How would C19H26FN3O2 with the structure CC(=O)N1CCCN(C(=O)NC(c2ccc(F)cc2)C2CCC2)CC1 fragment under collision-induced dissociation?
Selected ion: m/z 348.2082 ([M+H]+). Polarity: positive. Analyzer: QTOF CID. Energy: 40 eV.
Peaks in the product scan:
m/z	intensidad	asignación
109.045	1.00	C7H6F+
127.087	0.43	C6H11N2O+
169.099	0.07	C8H13N2O2+
143.118	0.06	C7H15N2O+
163.092	0.05	C11H12F+
101.107	0.05	C5H13N2+
105.071	0.04
100.077	0.04	C5H10NO+
169.101	0.04
186.123	0.04	C8H16N3O2+
135.080	0.03
144.119	0.03
135.060	0.03	C9H8F+
135.063	0.03
143.110	0.03
CCS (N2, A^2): 176.9
